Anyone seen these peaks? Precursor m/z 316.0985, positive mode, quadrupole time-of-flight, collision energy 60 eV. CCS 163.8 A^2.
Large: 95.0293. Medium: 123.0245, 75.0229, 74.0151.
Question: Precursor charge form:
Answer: [M+H]+
Question: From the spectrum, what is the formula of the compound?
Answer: C17H14FNO4
Question: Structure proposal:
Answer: COC(=O)C1CN(C(=O)c2cccc(F)c2)c2ccccc2O1
Question: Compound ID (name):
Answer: methyl 4-(3-fluorobenzoyl)-3,4-dihydro-2H-1,4-benzoxazine-2-carboxylate
